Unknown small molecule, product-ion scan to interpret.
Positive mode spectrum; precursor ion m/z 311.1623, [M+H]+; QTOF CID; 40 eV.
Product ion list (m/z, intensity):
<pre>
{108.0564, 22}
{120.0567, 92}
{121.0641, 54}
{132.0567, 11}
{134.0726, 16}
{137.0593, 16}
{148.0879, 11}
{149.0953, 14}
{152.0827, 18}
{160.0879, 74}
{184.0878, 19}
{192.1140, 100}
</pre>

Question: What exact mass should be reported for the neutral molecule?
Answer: 310.1542
Question: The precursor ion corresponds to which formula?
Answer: C16H19N6O+
Question: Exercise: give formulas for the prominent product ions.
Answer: 192.1140 C10H14N3O+; 184.0878 C11H10N3+; 160.0879 C9H10N3+; 120.0567 C6H6N3+; 108.0564 C5H6N3+
Question: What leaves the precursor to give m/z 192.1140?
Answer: C6H5N3
Question: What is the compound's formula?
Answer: C16H18N6O
Question: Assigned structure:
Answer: COC1CC(CNc2ccc(C#N)nc2)N(c2ccncn2)C1
